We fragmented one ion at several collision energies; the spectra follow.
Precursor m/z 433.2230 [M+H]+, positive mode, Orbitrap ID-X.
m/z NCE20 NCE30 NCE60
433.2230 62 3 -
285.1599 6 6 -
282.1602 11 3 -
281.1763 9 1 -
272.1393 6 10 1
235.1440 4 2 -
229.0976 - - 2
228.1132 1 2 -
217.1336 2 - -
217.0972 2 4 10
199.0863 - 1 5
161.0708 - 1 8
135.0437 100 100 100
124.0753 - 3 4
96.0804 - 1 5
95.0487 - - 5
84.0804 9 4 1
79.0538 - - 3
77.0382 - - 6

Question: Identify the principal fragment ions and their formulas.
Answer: 282.1602 C17H20N3O+, 217.0972 C12H13N2O2+, 135.0437 C8H7O2+
Question: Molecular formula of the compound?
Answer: C25H28N4O3
Question: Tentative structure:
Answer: COc1ccccc1C(=O)NC1CCN(C(=O)c2cc(-c3ccc(C)cc3C)n[nH]2)CC1
